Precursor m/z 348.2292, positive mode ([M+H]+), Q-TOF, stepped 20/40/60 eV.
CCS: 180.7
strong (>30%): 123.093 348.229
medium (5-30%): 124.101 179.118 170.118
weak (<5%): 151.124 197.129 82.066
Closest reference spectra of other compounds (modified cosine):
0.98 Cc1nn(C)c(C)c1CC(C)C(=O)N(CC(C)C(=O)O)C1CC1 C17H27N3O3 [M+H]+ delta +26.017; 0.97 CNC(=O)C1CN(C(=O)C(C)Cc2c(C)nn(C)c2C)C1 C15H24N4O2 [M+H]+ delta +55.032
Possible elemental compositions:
C19H29N3O3 (+3.0 ppm), C9H27F2N9O3 (+4.1 ppm), C12H26FN9O2 (+7.4 ppm), C14H27F2N7O (-7.5 ppm), C16H31ClFN5 (-9.4 ppm); 19 CHNOPSFCl formulas within 10 ppm
Chemical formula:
C19H29N3O3
Product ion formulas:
179.118 C10H15N2O+, 170.118 C9H16NO2+, 151.124 C9H15N2+, 124.101 C7H12N2+, 123.093 C7H11N2+
Top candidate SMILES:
Cc1nn(C)c(C)c1CC(C)C(=O)N1C(C(=O)O)CC2CCCCC21
